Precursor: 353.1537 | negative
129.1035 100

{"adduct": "[M+HCOO]-", "formula": "C16H24N2O2S", "fragments": "129.1035 C6H13N2O-", "smiles": "Cc1cccc(CSCC(=O)NCC(=O)NC(C)(C)C)c1", "instrument": "Bruker timsTOF Pro 2", "collision_energy": "60 eV", "ccs": "186.6"}
